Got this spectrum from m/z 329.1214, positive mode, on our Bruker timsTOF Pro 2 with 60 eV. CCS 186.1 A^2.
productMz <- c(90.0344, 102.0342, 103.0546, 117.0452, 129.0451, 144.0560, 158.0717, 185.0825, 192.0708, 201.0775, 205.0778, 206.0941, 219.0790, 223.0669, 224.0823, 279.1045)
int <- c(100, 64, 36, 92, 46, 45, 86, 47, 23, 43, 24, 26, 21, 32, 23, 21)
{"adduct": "[M+H]+", "formula": "C17H14F2N4O", "fragments": "279.1045 C16H12FN4+; 201.0775 C10H9N4O+; 185.0825 C10H9N4+; 158.0717 C9H8N3+; 144.0560 C8H6N3+; 129.0451 C8H5N2+; 102.0342 C7H4N+; 90.0344 C6H4N+", "groups": "amide; benzene ring", "smiles": "Cc1nc(-c2cccc(NC(=O)C(F)(F)c3ccccc3)c2)n[nH]1"}
